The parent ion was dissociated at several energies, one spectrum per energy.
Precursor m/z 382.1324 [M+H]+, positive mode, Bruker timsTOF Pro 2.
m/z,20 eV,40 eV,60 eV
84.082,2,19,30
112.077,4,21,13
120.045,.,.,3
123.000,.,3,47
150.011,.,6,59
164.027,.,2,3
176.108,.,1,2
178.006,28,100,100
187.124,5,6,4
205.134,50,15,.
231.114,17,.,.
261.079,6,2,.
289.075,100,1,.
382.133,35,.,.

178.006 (C9H5ClNO+) becomes the base peak at high energy, while 289.075 (C15H14ClN2O2+) holds that role at low energy.
Which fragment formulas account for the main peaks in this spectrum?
289.075 C15H14ClN2O2+; 205.134 C12H17N2O+; 178.006 C9H5ClNO+; 150.011 C8H5ClN+; 112.077 C6H10NO+; 84.082 C5H10N+
What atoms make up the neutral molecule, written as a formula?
C21H20ClN3O2
Assigned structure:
O=C(Nc1ccccc1)C1CCCN(C(=O)c2cc3cc(Cl)ccc3[nH]2)C1
